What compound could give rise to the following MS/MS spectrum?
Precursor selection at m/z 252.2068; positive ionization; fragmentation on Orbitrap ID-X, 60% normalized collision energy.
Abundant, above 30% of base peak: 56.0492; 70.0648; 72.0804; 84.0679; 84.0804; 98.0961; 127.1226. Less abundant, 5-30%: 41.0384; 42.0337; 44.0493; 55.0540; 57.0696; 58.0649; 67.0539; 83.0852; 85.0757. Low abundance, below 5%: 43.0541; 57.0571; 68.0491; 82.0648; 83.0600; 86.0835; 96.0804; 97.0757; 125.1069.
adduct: [M+H]+
precursor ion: C14H26N3O+
fragments: 127.1226 C7H15N2+; 98.0961 C6H12N+; 84.0804 C5H10N+; 72.0804 C4H10N+; 56.0492 C3H6N+
formula: C14H25N3O
smiles: O=C(NC1CCCCC1)N1CCN(C2CC2)CC1
